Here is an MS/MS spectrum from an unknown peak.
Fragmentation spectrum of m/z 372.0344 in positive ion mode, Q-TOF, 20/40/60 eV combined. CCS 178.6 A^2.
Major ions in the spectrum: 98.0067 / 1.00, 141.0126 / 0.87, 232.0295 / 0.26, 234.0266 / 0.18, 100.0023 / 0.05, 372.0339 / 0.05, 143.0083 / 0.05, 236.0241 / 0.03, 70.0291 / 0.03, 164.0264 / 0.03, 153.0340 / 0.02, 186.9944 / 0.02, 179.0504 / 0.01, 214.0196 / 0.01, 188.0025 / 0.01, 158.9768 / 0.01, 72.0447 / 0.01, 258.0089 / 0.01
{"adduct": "[M+H]+", "neutral_mass": "371.0262", "fragments": "232.0295 C10H12Cl2NO+; 141.0126 C5H5N2OS+; 98.0067 C4H4NS+", "formula": "C15H15Cl2N3O2S", "groups": "urea, benzene ring, morpholine, thiazole, aryl chloride", "smiles": "O=C(NCc1nccs1)N1CCOC(c2ccc(Cl)c(Cl)c2)C1"}
